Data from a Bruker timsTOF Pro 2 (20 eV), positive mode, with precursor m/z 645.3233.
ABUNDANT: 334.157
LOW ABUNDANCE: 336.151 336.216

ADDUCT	[2M+Na]+
FORMULA	C15H25N3O2S
RDBE	5
